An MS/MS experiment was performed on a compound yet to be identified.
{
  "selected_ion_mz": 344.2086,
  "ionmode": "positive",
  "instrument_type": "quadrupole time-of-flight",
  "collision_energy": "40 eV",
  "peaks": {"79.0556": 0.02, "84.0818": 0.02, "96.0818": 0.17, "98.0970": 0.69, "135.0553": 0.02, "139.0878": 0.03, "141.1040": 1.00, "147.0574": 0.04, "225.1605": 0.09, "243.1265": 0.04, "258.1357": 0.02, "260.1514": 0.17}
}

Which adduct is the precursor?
[M+H]+
What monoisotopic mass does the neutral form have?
343.2008
Which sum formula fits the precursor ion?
C18H26N5O2+
Write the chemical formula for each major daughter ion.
260.1514 C13H18N5O+, 98.0970 C6H12N+, 96.0818 C6H10N+
Deduce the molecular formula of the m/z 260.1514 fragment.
C13H18N5O+
The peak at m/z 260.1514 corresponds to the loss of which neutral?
C5H8O
Which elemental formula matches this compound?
C18H25N5O2
Index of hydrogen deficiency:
9
Does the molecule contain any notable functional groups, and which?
amide; benzene ring; piperidine
Suggested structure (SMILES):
C(C)(C)(C)C(=O)N1CCC(Cn2nnn(-c3ccccc3)c2=O)CC1
